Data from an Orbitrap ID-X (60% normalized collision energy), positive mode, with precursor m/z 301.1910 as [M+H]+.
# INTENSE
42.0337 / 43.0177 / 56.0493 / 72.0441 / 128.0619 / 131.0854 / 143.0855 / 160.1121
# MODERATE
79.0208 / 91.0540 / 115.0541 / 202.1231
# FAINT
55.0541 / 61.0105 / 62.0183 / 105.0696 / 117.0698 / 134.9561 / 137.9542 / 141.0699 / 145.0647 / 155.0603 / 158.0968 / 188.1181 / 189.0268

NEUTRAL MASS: 300.1838
FRAGMENTS: 143.0855 C11H11+, 128.0619 C10H8+, 72.0441 C3H6NO+
FORMULA: C18H24N2O2
GROUPS: amide; benzene ring; piperidine
SMILES: CC(=O)N1CCC(C(=O)NC2CCC2)(c2ccccc2)CC1
